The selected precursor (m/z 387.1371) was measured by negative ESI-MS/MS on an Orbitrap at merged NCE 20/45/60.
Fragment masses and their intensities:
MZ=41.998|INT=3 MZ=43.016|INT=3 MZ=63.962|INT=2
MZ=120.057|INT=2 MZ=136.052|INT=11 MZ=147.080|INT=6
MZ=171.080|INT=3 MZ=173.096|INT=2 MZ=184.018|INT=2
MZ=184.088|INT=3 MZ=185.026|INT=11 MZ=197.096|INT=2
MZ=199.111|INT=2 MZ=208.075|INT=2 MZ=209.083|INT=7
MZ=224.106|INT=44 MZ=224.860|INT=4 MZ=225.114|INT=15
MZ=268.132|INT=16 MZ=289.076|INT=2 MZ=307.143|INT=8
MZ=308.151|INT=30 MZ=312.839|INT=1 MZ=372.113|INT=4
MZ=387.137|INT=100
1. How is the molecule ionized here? [M-H]-
2. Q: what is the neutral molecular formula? C20H24N2O4S
3. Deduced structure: COc1c(C)cc(S(=O)(=O)Nc2ccc(CC(=O)NC3CC3)cc2)cc1C
